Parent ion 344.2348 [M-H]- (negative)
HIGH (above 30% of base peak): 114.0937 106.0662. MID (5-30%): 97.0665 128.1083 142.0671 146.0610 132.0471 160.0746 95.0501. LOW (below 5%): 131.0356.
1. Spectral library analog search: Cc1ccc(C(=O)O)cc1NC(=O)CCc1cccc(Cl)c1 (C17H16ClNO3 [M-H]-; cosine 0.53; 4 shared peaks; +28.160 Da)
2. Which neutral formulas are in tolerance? C13H31N9S (-0.7 ppm), C20H31N3O2 (+1.3 ppm), C17H32FN3O3 (-2.0 ppm), C18H30F3N3 (+8.4 ppm), C17H35N3O2S (-8.5 ppm); 14 CHNOPSFCl formulas within 10 ppm
3. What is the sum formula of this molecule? C20H31N3O2
4. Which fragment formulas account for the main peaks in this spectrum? 114.0937 C6H12NO-; 106.0662 C7H8N-; 97.0665 C6H9O-
5. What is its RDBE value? 7
6. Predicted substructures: amide, tertiary amine, benzene ring, piperazine
7. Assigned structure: Cc1ccccc1NC(=O)CCN1CCN(C(=O)CCC(C)C)CC1
8. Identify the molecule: 3-[4-(4-methylpentanoyl)piperazin-1-yl]-N-(2-methylphenyl)propanamide
9. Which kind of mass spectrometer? Bruker timsTOF Pro 2
10. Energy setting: 60 eV
11. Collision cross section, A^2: 193.9
